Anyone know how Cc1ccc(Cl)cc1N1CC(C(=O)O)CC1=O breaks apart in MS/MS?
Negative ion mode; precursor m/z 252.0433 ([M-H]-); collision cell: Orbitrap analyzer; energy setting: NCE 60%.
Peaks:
{"peakList": [[99.0089, 1000, "C4H3O3-"], [55.0188, 709, "C3H3O-"], [140.0275, 675, "C7H7ClN-"], [67.0188, 335, "C4H3O-"], [166.0068, 139, "C8H5ClNO-"], [130.0301, 75, "C8H4NO-"], [41.9984, 52, "CNO-"], [176.0275, 50, "C10H7ClN-"]]}
